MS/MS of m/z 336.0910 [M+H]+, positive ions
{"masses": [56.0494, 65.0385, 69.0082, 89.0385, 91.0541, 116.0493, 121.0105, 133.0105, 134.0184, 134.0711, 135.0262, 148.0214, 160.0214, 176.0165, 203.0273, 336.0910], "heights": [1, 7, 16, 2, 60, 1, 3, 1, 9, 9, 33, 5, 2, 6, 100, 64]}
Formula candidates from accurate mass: C9H14F5N5OS (-0.6 ppm), C17H13N5OS (-1.1 ppm), C14H19F2NO2S2 (+3.6 ppm), C18H14N3O2P (+4.1 ppm), C10H15F5N3O2P (+4.5 ppm); 37 CHNOPSFCl formulas within 5 ppm. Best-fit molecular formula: C17H13N5OS. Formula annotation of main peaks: 203.0273 C10H7N2OS+, 134.0711 C7H8N3+. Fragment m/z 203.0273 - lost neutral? C7H7N3. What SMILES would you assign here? Cc1cn2nc(C(=O)Nc3nc(-c4ccccc4)cs3)ccc2n1. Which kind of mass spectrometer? Orbitrap ID-X, MSn scans merged into one pseudo-MS2. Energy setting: stepped or merged NCE 20/40/45/60.
